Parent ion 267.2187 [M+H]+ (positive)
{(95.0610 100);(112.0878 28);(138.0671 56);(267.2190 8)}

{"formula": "C14H26N4O", "fragments": "138.0671 C6H8N3O+, 112.0878 C5H10N3+, 95.0610 C5H7N2+", "smiles": "O=C(NCc1nccn1C)NCC(CC)(CC)CC", "instrument": "Bruker timsTOF Pro 2", "collision_energy": "stepped 20/40/60 eV", "ccs": "171.4"}
